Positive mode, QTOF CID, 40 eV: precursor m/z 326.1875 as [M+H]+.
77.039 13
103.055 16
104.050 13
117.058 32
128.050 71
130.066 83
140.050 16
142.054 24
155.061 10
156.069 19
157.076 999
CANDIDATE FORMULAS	C17H28NO3P (-1.4 ppm), C10H25FN7O2P (+3.3 ppm), C19H23N3O2 (+3.7 ppm), C16H27ClF3N (+5.6 ppm); 26 CHNOPSFCl formulas within 10 ppm
FORMULA	C19H23N3O2
GROUPS	carboxylic acid; tertiary amine; benzene ring; pyrrolidine; pyrazole
SMILES	O=C(O)C1CC2CCCCC2N1Cc1cnn(-c2ccccc2)c1
